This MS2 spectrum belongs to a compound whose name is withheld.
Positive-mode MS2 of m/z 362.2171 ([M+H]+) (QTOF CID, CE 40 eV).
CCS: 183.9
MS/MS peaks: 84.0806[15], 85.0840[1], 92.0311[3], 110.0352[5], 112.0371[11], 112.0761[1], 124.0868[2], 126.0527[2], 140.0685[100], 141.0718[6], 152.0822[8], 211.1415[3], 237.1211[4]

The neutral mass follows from [M+H]+ as 362.2171 - 1.0073 = 361.2098 Da.
Of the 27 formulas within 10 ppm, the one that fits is C16H26F3N5O (+2.4 ppm, RDBE 5).
Subformula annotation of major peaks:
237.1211 C10H16F3N2O+, loss of C6H11N3
152.0822 C7H10N3O+, loss of C9H17F3N2
140.0685 C5H9F3N+, loss of C11H18N4O
112.0371 C3H5F3N+, loss of C13H22N4O
110.0352 C4H4N3O+, loss of C12H23F3N2
84.0806 C5H10N+, loss of C11H17F3N4O
Fragment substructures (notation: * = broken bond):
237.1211 *C(=O)N1CCC(CN(CC)CC(F)(F)F)C1
152.0822 *C(=O)Nc1cnn(CCC)c1
140.0685 *CN(CC)CC(F)(F)F
110.0352 *C(=O)Nc1cnn(*)c1
Formula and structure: C16H26F3N5O; CCCn1cc(NC(=O)N2CCC(CN(CC)CC(F)(F)F)C2)cn1
